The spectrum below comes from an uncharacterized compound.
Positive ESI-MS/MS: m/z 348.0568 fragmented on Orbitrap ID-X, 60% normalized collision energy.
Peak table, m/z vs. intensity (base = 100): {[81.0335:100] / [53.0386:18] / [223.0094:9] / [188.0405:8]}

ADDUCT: [M+H]+
FORMULA: C16H14ClN3O2S
RDBE: 11
SMILES: O=C(Cc1csc(Nc2cccc(Cl)c2)n1)NCc1ccco1
